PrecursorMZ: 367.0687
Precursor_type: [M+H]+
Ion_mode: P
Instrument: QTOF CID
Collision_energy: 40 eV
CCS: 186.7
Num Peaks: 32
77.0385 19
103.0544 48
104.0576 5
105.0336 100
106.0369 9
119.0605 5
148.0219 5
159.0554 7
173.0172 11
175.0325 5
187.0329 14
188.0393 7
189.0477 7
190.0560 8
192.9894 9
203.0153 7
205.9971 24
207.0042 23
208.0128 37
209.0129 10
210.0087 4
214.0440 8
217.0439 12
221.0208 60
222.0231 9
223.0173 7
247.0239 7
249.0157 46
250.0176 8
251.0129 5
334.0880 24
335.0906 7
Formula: C18H14N4OS2
Smiles: c1ccc(-c2nnc(CSc3ncnc4sc5c(c34)CCC5)o2)cc1
